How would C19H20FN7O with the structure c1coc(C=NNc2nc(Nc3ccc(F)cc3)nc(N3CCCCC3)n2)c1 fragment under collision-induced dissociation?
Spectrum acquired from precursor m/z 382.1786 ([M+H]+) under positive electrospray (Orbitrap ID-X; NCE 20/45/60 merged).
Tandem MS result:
# M [5-30%]
84.0803	111.0913	137.0506	204.0675	259.1096	287.1413	289.1572
# S [30-100%]
382.1790
